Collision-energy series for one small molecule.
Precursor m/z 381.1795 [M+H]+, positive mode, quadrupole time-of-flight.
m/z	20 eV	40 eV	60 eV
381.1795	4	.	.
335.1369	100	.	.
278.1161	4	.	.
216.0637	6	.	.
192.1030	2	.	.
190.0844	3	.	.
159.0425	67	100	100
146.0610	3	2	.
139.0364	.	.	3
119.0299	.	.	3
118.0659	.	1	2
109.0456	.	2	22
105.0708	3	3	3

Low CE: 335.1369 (C18H18F3N2O+) most intense. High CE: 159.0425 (C8H6F3+) most intense.
What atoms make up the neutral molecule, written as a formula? C20H23F3N2O2
What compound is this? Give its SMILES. CCOCc1ccccc1CNC(=O)N(C)Cc1ccc(C(F)(F)F)cc1
